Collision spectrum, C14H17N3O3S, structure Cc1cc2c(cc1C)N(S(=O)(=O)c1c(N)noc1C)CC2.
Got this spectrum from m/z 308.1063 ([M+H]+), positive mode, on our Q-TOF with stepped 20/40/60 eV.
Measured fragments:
small peaks: 227.1185 161.1083 117.0665 244.1453 200.1143 144.0814 145.0846 185.1053 103.0549 77.0395. mid-size peaks: 130.0658 163.0179 308.1069 145.0073 201.1266 119.0863 91.0549. big peaks: 146.0969 131.0736 147.1043.
